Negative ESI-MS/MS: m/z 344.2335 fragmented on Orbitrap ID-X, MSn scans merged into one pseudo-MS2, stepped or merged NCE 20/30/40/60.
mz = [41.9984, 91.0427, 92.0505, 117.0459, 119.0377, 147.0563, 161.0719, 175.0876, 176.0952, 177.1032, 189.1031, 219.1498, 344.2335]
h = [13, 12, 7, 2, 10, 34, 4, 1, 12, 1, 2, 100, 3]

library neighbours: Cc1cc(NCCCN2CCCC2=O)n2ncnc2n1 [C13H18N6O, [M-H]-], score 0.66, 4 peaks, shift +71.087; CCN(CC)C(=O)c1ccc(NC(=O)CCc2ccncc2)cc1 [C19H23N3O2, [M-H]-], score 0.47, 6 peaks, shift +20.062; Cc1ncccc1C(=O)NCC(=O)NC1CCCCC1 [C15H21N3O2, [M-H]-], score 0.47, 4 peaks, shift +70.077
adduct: [M-H]-
candidate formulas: C15H32ClN7 (0.0 ppm), C15H31F4N3O (+1.3 ppm), C10H29F2N9O2 (-1.3 ppm), C13H28FN9O (+2.0 ppm), C20H31N3O2 (-2.5 ppm); 7 CHNOPSFCl formulas within 5 ppm
formula: C20H31N3O2
fragments: 219.1498 C13H19N2O-, 176.0952 C10H12N2O-, 147.0563 C8H7N2O-, 91.0427 C6H5N-, 41.9984 CNO-
smiles: CCCN(CCC)C(=O)c1ccc(NC(=O)NC2CCCCC2)cc1
